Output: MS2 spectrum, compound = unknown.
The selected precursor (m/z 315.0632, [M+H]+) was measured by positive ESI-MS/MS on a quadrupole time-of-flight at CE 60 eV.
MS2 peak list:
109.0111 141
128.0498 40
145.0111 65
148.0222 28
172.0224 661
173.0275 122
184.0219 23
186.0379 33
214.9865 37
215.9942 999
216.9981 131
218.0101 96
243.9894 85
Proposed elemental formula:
C16H14N2OS2
In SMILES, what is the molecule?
O=C(c1ccc(-c2nc3ccccc3s2)s1)N1CCCC1
